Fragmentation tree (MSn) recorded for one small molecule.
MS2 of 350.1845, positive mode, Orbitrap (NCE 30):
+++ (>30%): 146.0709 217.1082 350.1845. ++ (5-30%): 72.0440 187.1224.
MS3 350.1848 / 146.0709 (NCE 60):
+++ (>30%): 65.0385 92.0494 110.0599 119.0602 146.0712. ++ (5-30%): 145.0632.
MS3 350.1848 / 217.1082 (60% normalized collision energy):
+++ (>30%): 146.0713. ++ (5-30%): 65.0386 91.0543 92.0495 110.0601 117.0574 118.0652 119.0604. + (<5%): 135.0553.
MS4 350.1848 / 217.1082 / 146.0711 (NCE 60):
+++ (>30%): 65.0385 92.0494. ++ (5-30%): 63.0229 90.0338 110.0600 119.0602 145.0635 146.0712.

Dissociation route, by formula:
C19H25N3NaO2+, minus C11H17NaO2 gives C8H8N3+
1. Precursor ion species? [M+Na]+
2. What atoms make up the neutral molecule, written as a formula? C19H25N3O2
3. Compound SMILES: COCc1c(C(=O)N2CC(C)CC(C)C2)cnn1-c1ccccc1
